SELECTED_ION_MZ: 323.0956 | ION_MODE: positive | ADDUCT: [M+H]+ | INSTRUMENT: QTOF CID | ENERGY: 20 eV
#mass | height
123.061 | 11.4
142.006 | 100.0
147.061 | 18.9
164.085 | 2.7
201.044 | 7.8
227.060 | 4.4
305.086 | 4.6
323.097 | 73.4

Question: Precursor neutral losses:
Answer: H2O (water) to 305.086
Question: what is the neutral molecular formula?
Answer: C16H16ClFN2O2
Question: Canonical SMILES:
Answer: Cn1cc(Cl)cc1C(=O)N1CC(O)CC1c1ccc(F)cc1
